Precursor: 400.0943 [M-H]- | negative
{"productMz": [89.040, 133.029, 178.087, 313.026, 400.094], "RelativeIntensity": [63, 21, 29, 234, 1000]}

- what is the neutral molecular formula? C21H20ClNO5
- Which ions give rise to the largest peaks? 313.026 C17H10ClO4-
- What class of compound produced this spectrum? Flavones
- Output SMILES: CN1CCC(c2c(O)cc(O)c3c(=O)cc(-c4ccccc4Cl)oc23)C1CO
- Can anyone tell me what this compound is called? riviciclib
- Which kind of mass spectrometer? Orbitrap ID-X, MSn scans merged into one pseudo-MS2
- Which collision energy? stepped or merged NCE 20/40/60
